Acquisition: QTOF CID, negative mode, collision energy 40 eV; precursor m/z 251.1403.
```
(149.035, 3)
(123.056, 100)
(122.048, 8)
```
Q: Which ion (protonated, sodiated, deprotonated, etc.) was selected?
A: [M-H]-
Q: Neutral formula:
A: C13H20N2O3
Q: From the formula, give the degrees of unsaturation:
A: 5
Q: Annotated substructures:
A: amide; methoxy; pyridine
Q: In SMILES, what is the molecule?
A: O(C)C(C(=O)Nc1ccc(C)nc1O)C(C)CC
